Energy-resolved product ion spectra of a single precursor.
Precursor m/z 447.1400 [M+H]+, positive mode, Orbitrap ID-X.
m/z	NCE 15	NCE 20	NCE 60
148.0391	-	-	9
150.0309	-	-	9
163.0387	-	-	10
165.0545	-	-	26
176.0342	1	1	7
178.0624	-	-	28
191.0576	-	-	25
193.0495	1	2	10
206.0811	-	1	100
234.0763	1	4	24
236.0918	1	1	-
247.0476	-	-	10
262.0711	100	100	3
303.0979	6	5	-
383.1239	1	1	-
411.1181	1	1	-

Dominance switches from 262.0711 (C13H12NO5+) to 206.0811 (C11H12NO3+) across the collision energy range.
{"fragments": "262.0711 C13H12NO5+, 247.0476 C12H9NO5+, 234.0763 C12H12NO4+, 206.0811 C11H12NO3+, 191.0576 C10H9NO3+, 178.0624 C10H10O3+, 165.0545 C9H9O3+", "formula": "C21H22N2O9", "smiles": "COc1ccc2cc(N(C)C(=O)C3=NOC4C(O)C=CC(O)C4(O)C3)c(=O)oc2c1OC", "name": "trichodermamide C", "main_family": "Trichocomaceae"}
